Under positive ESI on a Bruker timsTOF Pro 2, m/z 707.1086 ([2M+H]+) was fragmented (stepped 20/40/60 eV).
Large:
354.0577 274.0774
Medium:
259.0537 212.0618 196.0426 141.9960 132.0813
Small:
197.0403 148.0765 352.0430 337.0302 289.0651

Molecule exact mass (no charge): 353.0504. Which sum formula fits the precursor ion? C28H31N6O8S4+. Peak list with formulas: 354.0577 C14H16N3O4S2+, 259.0537 C13H11N2O2S+, 196.0426 C9H10NO2S+, 141.9960 C5H4NO2S+, 132.0813 C9H10N+. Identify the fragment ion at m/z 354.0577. C14H16N3O4S2+. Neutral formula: C14H15N3O4S2. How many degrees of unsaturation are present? 9. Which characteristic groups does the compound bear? aniline nitrogen; nitro; sulfonamide; benzene ring; thiophene. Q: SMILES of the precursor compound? CC1Cc2cc(S(N)(=O)=O)ccc2N1Cc1csc([N+](=O)[O-])c1.
